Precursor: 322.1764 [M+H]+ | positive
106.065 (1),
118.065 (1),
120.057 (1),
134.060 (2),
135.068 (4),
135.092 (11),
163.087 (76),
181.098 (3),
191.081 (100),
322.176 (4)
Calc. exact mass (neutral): 321.1689. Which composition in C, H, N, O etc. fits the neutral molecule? C16H23N3O4. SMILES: CCC(C)C(NC(=O)Cn1nc2c(cc1=O)CCCC2)C(=O)O. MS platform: Orbitrap ID-X. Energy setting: merged NCE 15/20/60.
